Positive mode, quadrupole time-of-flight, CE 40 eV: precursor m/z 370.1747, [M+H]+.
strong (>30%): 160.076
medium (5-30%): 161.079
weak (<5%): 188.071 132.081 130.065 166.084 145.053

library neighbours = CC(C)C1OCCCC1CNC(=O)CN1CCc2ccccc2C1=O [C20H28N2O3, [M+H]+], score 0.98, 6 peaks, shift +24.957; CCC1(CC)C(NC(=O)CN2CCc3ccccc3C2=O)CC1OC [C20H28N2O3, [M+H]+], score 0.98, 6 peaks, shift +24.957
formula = C18H22F3N3O2
fragments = 188.071 C11H10NO2+
smiles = O=C(CN1CCc2ccccc2C1=O)NC1CCCN(CC(F)(F)F)C1
